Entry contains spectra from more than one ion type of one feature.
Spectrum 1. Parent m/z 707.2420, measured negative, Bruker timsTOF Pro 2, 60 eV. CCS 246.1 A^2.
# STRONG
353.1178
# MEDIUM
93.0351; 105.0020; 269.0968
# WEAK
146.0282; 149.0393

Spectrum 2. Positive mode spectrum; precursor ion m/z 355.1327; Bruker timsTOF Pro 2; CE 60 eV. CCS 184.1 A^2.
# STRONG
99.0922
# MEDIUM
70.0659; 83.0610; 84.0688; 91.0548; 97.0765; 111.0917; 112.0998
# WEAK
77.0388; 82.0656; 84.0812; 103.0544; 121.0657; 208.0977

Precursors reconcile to 354.1246 from 707.2420 as [2M-H]-; 354.1254 from 355.1327 as [M+H]+.
1. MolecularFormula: C16H22N2O5S
2. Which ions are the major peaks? from the [M+H]+ precursor, 112.0998 C6H12N2+, 99.0922 C5H11N2+, 97.0765 C5H9N2+, 84.0688 C4H8N2+, 70.0659 C4H8N+
3. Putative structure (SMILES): C1CN(S(=O)(=O)C2CC2)CCN1CCOc1cccc(C(=O)O)c1
